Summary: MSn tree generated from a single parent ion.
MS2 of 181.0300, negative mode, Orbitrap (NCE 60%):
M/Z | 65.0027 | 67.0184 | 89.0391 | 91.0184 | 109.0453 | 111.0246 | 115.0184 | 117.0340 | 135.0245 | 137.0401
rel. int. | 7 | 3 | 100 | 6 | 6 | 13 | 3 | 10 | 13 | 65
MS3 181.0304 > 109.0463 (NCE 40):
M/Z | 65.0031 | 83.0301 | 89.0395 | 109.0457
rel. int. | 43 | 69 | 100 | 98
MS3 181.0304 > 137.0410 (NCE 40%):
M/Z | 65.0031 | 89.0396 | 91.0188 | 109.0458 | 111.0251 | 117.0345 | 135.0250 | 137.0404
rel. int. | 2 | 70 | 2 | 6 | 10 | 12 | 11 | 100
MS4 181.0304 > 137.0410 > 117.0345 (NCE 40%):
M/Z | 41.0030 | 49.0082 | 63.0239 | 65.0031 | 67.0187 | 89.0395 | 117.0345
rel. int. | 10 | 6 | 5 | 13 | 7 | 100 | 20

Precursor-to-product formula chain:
C9H6FO3- -(C2O3)-> C7H6F-
C9H6FO3- -(CO2)-> C8H6FO- -(FH)-> C8H5O-
Fragmented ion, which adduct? [M-H]-
Molecular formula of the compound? C9H7FO3
Structure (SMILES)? O=C(O)C1Cc2cccc(F)c2O1
